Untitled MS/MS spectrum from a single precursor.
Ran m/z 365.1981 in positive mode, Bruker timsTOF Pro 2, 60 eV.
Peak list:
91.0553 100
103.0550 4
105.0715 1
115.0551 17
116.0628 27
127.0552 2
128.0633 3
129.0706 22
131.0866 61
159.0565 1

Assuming [M+H]+, subtracting the adduct gives 365.1981 - 1.0073 = 364.1908 Da for the neutral.
formula_candidates=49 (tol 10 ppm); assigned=C21H24N4O2; error=+2.5 ppm; rdbe=12
Candidate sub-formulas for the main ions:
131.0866 C10H11+, loss of C11H14N4O2
129.0706 C10H9+, loss of C11H16N4O2
128.0633 C10H8+, loss of C11H17N4O2
116.0628 C9H8+, loss of C12H17N4O2
115.0551 C9H7+, loss of C12H18N4O2
103.0550 C8H7+, loss of C13H18N4O2
91.0553 C7H7+, loss of C14H18N4O2
Observed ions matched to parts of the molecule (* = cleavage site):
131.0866 *C1(c2ccccc2C)CC1
129.0706 *C1(c2ccccc2C)CC1
116.0628 *c1ccccc1C1(*)CC1
115.0551 *c1ccccc1C1(*)CC1
Spectrum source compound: Cc1ccccc1C1(C(=O)N2CCN(c3ncccc3C(N)=O)CC2)CC1, C21H24N4O2.
